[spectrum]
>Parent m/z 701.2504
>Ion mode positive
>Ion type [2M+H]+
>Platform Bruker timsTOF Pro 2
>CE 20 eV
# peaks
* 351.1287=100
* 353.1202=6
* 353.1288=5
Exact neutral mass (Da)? 350.1213
Provide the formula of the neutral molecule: C16H19FN4O2S
Proposed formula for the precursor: C32H39F2N8O4S2+
